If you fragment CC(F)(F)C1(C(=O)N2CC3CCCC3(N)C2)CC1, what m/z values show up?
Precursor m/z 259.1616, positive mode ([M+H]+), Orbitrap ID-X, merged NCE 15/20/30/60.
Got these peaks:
low (≤ 5 %): m/z 67.0539 [C5H7+] 81.0696 [C6H9+] 91.0539 [C7H7+] 95.0488 [C6H7O+] 110.0962 [C7H12N+] 113.0395 [C6H6FO+] 130.0660 [C6H9FNO+] 171.1293 [C9H16FN2+]
mid (5–30 %): m/z 59.0289 [C3H4F+] 65.0383 [C5H5+] 93.0696 [C7H9+] 219.1494 [C13H19N2O+] 222.1291 [C13H17FNO+] 259.1617 [C13H21F2N2O+]
high (> 30 %): m/z 85.0445 [C5H6F+] 239.1556 [C13H20FN2O+]
